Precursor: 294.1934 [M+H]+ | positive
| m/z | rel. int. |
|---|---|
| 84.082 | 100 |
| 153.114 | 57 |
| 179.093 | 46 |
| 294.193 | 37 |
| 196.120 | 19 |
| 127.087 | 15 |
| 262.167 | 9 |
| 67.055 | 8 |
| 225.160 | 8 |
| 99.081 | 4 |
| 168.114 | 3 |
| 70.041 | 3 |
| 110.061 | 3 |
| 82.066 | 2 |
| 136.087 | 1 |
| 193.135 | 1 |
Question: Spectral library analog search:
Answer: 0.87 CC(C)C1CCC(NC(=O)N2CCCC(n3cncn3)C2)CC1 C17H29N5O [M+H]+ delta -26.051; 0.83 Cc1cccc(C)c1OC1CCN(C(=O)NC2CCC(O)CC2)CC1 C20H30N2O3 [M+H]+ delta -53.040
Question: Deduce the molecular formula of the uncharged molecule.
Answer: C14H23N5O2
Question: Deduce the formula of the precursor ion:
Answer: C14H24N5O2+
Question: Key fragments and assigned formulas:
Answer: 196.120 C8H14N5O+; 179.093 C8H11N4O+; 153.114 C7H13N4+; 127.087 C6H11N2O+; 84.082 C5H10N+
Question: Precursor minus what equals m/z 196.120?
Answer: C6H10O
Question: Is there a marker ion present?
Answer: 84.082 = tetrahydropyridinium (piperidine type)
Question: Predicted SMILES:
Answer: COCC(NC(=O)N1CCCC(n2cncn2)C1)C1CC1
Question: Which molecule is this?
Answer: N-(1-cyclopropyl-2-methoxyethyl)-3-(1H-1,2,4-triazol-1-yl)piperidine-1-carboxamide
Question: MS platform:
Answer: Bruker timsTOF Pro 2
Question: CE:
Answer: 20/40/60 eV combined
Question: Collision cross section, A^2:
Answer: 166.2
